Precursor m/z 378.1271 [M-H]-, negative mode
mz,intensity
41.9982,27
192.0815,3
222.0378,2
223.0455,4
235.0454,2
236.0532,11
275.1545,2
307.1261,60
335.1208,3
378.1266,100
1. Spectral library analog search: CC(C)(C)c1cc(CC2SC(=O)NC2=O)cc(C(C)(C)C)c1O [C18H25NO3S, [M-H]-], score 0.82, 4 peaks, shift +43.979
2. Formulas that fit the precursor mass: C11H27FN3O6PS (+0.4 ppm), C14H23F5NO3P (+2.1 ppm), C21H21N3O2S (-2.8 ppm), C13H19F6N3O3 (+3.5 ppm), C13H28ClF2N3OS2 (+3.5 ppm); 59 CHNOPSFCl formulas within 5 ppm
3. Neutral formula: C21H21N3O2S
4. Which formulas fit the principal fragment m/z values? 307.1261 C19H19N2S-; 236.0532 C15H10NS-; 41.9982 CNO-
5. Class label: Organoheterocyclic compounds > Piperidines > Phenylpiperidines
6. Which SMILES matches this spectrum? NC1CCCN(c2c(C=C3SC(=O)NC3=O)cccc2-c2ccccc2)C1
7. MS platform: Orbitrap ID-X, MSn scans merged into one pseudo-MS2
8. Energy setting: stepped or merged NCE 20/30/40/60
